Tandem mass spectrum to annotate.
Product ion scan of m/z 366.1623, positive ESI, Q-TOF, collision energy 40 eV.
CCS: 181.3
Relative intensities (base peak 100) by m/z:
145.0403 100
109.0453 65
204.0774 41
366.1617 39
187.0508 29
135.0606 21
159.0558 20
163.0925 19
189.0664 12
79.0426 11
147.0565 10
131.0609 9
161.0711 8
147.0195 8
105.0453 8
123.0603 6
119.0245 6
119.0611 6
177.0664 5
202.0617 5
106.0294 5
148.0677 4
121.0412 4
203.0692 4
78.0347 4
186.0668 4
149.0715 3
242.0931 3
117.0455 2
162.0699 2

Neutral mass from [M+H]+: 366.1623 - 1.0073 = 365.1550 Da.
Taking C21H20FN3O2 from the 68 candidates at 10 ppm (+2.9 ppm error, RDBE 13).
What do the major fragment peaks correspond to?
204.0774 C10H10N3O2+, loss of C11H11F
187.0508 C10H7N2O2+, loss of C11H14FN
159.0558 C9H7N2O+, loss of C12H14FNO
135.0606 C9H8F+, loss of C12H13N3O2
109.0453 C7H6F+, loss of C14H15N3O2; fluorobenzyl
Cleavage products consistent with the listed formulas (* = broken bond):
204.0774 *NC(=O)c1c(-c2cccnc2)noc1C
187.0508 *C(=O)c1c(-c2cccnc2)noc1C
159.0558 *c1c(-c2cccnc2)noc1C
109.0453 *Cc1ccc(F)cc1
This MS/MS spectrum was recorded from Cc1onc(-c2cccnc2)c1C(=O)NCC1(Cc2ccc(F)cc2)CC1, which has the formula C21H20FN3O2.
